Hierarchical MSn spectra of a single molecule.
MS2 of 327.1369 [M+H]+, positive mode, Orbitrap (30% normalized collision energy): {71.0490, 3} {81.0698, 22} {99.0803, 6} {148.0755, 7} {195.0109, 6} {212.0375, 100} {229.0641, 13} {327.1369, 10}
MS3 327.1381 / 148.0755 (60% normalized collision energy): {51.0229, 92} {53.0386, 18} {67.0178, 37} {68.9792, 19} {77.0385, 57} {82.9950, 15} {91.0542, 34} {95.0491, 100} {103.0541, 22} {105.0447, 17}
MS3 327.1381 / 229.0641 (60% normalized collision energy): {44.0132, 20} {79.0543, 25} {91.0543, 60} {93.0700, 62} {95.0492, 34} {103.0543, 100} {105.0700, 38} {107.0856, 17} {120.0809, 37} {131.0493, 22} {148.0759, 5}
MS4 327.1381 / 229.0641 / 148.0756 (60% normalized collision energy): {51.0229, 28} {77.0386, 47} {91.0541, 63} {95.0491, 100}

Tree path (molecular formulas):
C15H23N2O4S+, minus C6H13NO3S gives C9H10NO+
C15H23N2O4S+, minus C6H10O gives C9H13N2O3S+, minus H3NO2S gives C9H10NO+
1. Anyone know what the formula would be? C15H22N2O4S
2. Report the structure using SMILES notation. Cc1cc(C(=O)NC2CCCOCC2)cc(S(N)(=O)=O)c1C
